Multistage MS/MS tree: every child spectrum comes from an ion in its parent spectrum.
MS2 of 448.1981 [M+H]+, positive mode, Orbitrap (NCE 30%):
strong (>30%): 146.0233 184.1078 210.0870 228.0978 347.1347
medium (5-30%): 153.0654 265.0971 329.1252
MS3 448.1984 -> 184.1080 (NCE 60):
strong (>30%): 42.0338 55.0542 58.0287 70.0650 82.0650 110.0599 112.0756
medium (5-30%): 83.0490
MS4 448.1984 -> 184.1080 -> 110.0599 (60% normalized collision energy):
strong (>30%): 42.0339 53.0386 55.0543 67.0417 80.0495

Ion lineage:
C24H26N5O4+ -(C16H12N2O2)-> C8H14N3O2+ -(C2H6N2O)-> C6H8NO+
{"formula": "C24H25N5O4", "smiles": "CN1C(=O)NC2(CCN(C(=O)Nc3cccc(C(=O)N4CCc5ccccc54)c3)CC2)C1=O"}
